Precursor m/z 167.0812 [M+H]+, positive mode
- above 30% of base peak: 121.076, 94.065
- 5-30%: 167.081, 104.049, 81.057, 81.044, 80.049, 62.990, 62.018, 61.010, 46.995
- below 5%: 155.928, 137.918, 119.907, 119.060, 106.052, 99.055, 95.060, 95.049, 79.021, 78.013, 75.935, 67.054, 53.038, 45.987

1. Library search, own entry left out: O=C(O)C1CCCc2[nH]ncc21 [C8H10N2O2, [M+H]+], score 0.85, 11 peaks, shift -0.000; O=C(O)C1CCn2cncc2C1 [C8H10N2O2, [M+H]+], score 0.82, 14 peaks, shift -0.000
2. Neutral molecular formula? C8H10N2O2
3. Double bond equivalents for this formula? 5
4. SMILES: O=C(O)C1CCc2[nH]ncc2C1
5. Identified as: 4,5,6,7-Tetrahydro-1H-indazole-5-carboxylic acid
6. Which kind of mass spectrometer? Orbitrap ID-X
7. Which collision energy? 45% (normalized)
